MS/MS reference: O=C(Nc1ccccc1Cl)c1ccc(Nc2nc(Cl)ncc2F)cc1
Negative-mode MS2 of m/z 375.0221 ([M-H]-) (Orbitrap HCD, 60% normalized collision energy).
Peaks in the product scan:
|No.|Product m/z|INTENSITY|
|:-:|:-:|:-:|
|1|90.0090|0.08|
|2|90.0341|0.11|
|3|110.0152|1.00|
|4|126.0107|0.39|
|5|186.0461|0.06|
|6|221.0150|0.23|
|7|222.0228|0.12|
|8|224.0023|0.07|
